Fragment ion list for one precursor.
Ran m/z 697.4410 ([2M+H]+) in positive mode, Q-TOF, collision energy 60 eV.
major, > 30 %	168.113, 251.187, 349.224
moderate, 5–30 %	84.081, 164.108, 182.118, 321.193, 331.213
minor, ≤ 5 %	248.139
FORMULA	C18H28N4O3
SMILES	CC(C)N(C)c1cnn(C2CCCN(C(=O)C3(O)CCC3)C2)c(=O)c1
